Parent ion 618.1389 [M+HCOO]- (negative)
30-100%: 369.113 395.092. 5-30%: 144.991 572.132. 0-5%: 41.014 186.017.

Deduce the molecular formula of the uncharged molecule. C25H22F3N7O4S. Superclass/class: Amines. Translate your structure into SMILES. CN(c1ccc(NC(=O)Nc2ccc(OC(F)(F)F)cc2)cc1)c1ccnc(Nc2cccc(S(N)(=O)=O)c2)n1. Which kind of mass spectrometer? Orbitrap ID-X. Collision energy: 20% (normalized).
